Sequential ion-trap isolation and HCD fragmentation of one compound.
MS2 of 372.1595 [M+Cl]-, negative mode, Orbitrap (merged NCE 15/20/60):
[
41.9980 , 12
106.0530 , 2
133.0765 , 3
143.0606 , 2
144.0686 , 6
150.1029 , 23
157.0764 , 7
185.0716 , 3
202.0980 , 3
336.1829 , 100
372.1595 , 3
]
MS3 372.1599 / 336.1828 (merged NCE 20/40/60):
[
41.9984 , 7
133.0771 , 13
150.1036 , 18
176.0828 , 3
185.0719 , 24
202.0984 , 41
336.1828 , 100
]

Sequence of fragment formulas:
C19H23ClN5O-, minus ClH gives C19H22N5O-
What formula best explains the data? C19H23N5O
Resolved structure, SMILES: CCc1nc2ccccc2n1CC(=O)N1CCCCC1c1ncc[nH]1
